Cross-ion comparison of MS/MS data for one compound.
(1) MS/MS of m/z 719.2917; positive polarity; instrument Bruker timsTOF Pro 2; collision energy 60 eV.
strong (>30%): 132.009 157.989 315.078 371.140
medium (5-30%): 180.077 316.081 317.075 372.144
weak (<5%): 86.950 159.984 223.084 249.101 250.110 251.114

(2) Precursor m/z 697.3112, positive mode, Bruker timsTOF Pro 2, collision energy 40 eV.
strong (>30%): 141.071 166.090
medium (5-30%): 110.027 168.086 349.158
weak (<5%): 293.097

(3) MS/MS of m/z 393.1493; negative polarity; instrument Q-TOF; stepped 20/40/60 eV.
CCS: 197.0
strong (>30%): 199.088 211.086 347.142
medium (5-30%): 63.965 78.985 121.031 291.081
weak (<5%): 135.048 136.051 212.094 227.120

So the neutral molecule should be 348.1512 from 719.2917 as [2M+Na]+, 348.1520 from 697.3112 as [2M+H]+, 348.1511 from 393.1493 as [M+HCOO]-.
1. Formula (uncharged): C18H24N2O3S
2. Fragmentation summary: from the [M+HCOO]- precursor, 347.142 C18H23N2O3S-, 291.081 C14H15N2O3S-, 211.086 C13H11N2O-, 199.088 C12H11N2O-, 78.985 CH3O2S-
3. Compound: 3-[2-(2-methylpropane-2-sulfonyl)ethyl]-1-[(naphthalen-2-yl)methyl]urea
4. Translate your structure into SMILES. CC(C)(C)S(=O)(=O)CCNC(=O)NCc1ccc2ccccc2c1
